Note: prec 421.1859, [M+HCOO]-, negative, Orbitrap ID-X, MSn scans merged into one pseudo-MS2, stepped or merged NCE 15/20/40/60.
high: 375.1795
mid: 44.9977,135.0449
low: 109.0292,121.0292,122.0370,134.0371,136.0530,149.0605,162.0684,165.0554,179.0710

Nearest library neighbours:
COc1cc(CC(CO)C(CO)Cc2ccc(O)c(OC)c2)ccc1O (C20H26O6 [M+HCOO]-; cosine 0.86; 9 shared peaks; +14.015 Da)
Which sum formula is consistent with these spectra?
C21H28O6
Note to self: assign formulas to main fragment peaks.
375.1795 C21H27O6-; 135.0449 C8H7O2-; 121.0292 C7H5O2-
Natural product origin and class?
Shikimates and Phenylpropanoids; Diarylheptanoids
Contained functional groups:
phenol; alcohol; methoxy; benzene ring
Please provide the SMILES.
COc1cc(CCC(O)CC(O)CCc2ccc(O)c(OC)c2)ccc1O
Known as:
1,7-bis(4-hydroxy-3-methoxyphenyl)heptane-3,5-diol
It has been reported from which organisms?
Zingiber officinale, Zingiber ottensii, Dioscorea oppositifolia and 1 more
